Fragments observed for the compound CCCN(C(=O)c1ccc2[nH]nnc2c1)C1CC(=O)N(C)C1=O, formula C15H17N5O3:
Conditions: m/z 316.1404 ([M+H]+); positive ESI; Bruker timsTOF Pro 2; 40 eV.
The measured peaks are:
strong (>30%): 90.034 118.029 146.035
medium (5-30%): 92.050 112.040 205.109
weak (<5%): 112.076 145.051
